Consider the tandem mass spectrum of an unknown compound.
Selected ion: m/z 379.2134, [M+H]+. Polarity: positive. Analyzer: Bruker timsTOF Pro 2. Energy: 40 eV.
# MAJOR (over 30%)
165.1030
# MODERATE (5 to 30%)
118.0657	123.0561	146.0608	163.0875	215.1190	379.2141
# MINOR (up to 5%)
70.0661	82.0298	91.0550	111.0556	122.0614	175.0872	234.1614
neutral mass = 378.2056
precursor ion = C22H27N4O2+
fragments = 165.1030 C9H13N2O+, 163.0875 C9H11N2O+, 146.0608 C9H8NO+, 123.0561 C6H7N2O+, 118.0657 C8H8N+
diagnostic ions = 70.0661 = pyrrolinium (proline/pyrrolidine immonium)
formula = C22H26N4O2
rdbe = 12
groups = amide, aniline nitrogen, pyridine, pyrrolidine
name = 3-({1-[2-(pyridin-3-yl)cyclopropanecarbonyl]pyrrolidin-3-yl}oxy)-2-(pyrrolidin-1-yl)pyridine
smiles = O=C(C1CC1c1cccnc1)N1CCC(Oc2cccnc2N2CCCC2)C1
